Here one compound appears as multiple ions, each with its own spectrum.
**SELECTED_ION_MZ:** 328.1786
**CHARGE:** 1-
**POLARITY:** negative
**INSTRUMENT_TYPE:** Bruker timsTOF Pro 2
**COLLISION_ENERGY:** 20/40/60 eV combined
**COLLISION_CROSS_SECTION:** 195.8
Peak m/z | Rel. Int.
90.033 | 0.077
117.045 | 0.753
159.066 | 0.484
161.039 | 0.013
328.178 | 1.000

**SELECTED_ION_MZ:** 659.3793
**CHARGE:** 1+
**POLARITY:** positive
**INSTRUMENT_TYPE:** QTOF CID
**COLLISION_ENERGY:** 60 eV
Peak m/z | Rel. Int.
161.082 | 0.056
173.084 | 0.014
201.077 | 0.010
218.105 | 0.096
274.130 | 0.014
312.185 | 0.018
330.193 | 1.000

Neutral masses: 329.1859 from 328.1786 as [M-H]-, 329.1860 from 659.3793 as [2M+H]+.
{"formula": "C17H23N5O2", "fragments": "from the [2M+H]+ precursor, 330.193 C17H24N5O2+; 218.105 C10H12N5O+; 161.082 C8H9N4+", "smiles": "CC(C(=O)NCC(=O)Nc1ccc(-n2cncn2)cc1)C(C)(C)C"}
